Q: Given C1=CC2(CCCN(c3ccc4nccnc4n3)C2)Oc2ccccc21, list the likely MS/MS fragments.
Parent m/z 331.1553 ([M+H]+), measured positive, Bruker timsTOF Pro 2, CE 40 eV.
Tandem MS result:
[129.070(0.10) [C10H9+];130.040(0.08) [C7H4N3+];147.067(0.10) [C7H7N4+];157.066(0.21) [C11H9O+];159.067(1.00) [C8H7N4+];172.079(0.10);196.075(0.32);213.114(0.08) [C12H13N4+];248.082(0.13) [C15H10N3O+];303.125(0.18) [C18H15N4O+];331.156(0.28) [C20H19N4O+]]
